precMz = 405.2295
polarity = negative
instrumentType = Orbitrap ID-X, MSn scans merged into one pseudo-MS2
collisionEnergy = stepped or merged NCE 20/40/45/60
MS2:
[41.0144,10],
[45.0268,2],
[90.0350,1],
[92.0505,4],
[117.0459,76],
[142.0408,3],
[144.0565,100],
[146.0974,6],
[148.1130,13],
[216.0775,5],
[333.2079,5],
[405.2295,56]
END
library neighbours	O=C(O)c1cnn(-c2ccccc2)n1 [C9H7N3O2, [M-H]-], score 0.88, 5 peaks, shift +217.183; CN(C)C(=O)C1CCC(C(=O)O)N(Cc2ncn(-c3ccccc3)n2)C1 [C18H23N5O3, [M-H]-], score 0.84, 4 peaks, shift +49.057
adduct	[M-H]-
candidate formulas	C24H30N4O2 (-0.2 ppm), C14H28F2N10O2 (+0.7 ppm), C16H34N6O4S (+1.4 ppm), C21H39FO2S2 (-1.9 ppm), C13H32F2N6O6 (+4.0 ppm); 29 CHNOPSFCl formulas within 5 ppm
formula	C24H30N4O2
groups	ester; aniline nitrogen; benzene ring; pyrimidine
smiles	CCCCN(CCCNc1nc(C(=O)OCC)nc2ccccc12)c1ccccc1
